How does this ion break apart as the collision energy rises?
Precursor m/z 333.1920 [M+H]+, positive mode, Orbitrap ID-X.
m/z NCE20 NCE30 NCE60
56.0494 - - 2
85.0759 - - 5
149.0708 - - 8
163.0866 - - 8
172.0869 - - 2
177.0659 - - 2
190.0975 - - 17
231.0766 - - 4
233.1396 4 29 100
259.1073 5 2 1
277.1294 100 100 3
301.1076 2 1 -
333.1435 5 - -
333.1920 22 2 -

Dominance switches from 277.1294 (C13H17N4O3+) to 233.1396 (C12H17N4O+) across the collision energy range.
FRAGMENTS	277.1294 C13H17N4O3+, 233.1396 C12H17N4O+, 190.0975 C10H12N3O+
FORMULA	C17H24N4O3
SMILES	CC1CC(=O)c2ncnc(N3CCN(C(=O)OC(C)(C)C)CC3)c21
